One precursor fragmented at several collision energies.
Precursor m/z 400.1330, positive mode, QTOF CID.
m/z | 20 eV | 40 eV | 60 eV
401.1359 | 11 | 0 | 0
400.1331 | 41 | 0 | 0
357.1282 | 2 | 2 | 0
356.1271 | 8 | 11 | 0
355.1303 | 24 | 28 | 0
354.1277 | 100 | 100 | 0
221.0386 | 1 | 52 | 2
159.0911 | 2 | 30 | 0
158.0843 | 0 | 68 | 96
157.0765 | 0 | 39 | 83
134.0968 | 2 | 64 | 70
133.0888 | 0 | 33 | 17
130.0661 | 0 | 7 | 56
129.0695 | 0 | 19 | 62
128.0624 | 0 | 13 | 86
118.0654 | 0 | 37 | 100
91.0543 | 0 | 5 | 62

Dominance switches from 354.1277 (C19H20N3O2S+) to 118.0654 (C8H8N+) across the collision energy range.
1. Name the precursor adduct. [M+H]+
2. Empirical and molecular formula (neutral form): C20H21N3O4S
3. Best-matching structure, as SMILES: Cc1ccc(-n2cc(S(=O)(=O)Nc3ccc(C(C)(C)C(=O)O)cc3)cn2)cc1
